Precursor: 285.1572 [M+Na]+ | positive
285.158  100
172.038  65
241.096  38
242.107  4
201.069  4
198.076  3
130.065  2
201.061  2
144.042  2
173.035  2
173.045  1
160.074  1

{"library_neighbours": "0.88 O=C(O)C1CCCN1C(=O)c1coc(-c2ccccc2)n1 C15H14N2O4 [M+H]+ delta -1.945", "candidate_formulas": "C15H22N2O2 (-0.6 ppm), C8H22N8S (-3.2 ppm), C12H23FN2O3 (-4.9 ppm); 9 CHNOPSFCl formulas within 10 ppm", "formula": "C15H22N2O2", "precursor_ion": "C15H22N2NaO2+", "fragments": "172.038 C8H7NNaO2+", "smiles": "Cc1cc(C)c(C(=O)N2CCCCCCC2)c(=O)[nH]1", "instrument": "Bruker timsTOF Pro 2", "collision_energy": "stepped 20/40/60 eV", "ccs": "168.1"}
